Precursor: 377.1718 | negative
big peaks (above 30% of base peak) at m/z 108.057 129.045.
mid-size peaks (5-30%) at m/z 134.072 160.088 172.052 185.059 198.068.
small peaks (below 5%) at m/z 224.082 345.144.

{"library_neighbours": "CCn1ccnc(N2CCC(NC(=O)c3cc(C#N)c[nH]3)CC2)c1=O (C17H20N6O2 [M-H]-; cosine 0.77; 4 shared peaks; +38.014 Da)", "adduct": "[M-H]-", "neutral_mass": "378.1804", "candidate_formulas": "C20H24F6 (+2.3 ppm), C20H22N6O2 (-3.6 ppm), C10H29ClFN8O2P (-8.7 ppm); 80 CHNOPSFCl formulas within 10 ppm", "formula": "C20H22N6O2", "fragments": "198.068 C11H8N3O-; 129.045 C8H5N2-; 108.057 C5H6N3-", "groups": "amide; methoxy; pyridine; pyrrolidine; pyrimidine", "name": "N-{[(2S,4S)-4-methoxy-1-(6-methylpyrimidin-4-yl)pyrrolidin-2-yl]methyl}-1,7-naphthyridine-3-carboxamide", "smiles": "COC1CC(CNC(=O)c2cnc3cnccc3c2)N(c2cc(C)ncn2)C1", "instrument": "Bruker timsTOF Pro 2", "collision_energy": "40 eV", "ccs": "203.7"}
